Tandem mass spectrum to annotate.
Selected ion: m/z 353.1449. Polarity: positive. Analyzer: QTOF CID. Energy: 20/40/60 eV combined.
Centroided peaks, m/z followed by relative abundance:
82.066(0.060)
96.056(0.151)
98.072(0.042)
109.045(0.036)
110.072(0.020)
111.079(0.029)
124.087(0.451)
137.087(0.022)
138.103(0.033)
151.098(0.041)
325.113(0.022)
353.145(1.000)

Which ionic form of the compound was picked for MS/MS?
[M+H]+
MONOISOTOPIC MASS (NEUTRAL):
352.1369
Major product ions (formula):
151.098 C7H11N4+, 138.103 C7H12N3+, 124.087 C6H10N3+, 109.045 C7H6F+, 98.072 C4H8N3+, 96.056 C4H6N3+, 82.066 C5H8N+
Give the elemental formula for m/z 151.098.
C7H11N4+
Informative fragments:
109.045 = fluorobenzyl
What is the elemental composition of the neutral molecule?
C16H21FN4O2S
Identify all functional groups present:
sulfonamide, benzene ring, piperidine, aryl fluoride
What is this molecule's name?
4-(4-ethyl-4H-1,2,4-triazol-3-yl)-1-(3-fluoro-4-methylbenzenesulfonyl)piperidine
In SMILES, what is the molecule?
CCn1cnnc1C1CCN(S(=O)(=O)c2ccc(C)c(F)c2)CC1
